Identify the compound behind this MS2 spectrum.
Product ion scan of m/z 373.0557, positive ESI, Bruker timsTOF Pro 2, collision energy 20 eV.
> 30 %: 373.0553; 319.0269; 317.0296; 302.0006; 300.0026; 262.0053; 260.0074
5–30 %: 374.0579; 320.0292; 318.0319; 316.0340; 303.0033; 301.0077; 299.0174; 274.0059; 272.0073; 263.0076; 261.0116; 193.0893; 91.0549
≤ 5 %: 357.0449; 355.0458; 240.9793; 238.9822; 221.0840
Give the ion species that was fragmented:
[M+H]+
What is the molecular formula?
C18H17BrN2O2
Assigned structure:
CCC(=O)N1CC(=O)Nc2ccc(Br)cc2C1c1ccccc1
